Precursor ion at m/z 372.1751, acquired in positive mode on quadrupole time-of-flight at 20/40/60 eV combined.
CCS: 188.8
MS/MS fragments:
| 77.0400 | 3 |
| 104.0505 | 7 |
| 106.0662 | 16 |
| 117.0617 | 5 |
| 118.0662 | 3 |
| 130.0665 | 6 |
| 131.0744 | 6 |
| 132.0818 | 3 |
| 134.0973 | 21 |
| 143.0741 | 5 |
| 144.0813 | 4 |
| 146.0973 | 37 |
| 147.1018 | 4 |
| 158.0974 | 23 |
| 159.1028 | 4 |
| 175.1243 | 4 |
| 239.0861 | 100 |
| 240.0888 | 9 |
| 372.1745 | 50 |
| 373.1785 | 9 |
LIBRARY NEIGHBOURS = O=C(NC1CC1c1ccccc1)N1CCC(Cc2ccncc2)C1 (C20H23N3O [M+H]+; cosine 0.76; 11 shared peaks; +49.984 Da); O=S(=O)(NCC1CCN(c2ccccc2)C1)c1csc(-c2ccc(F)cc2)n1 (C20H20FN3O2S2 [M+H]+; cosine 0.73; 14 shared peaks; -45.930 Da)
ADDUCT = [M+H]+
NEUTRAL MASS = 371.1667
FORMULA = C20H25N3O2S
FRAGMENTS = 158.0974 C11H12N+; 146.0973 C10H12N+; 134.0973 C9H12N+; 106.0662 C7H8N+; 104.0505 C7H6N+
DIAGNOSTIC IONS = 77.0400 = phenyl
GROUPS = aniline nitrogen, sulfonamide, benzene ring, pyrrolidine
SMILES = O=S(=O)(NCC1CCN(c2ccccc2)C1)N1CCc2ccccc2C1
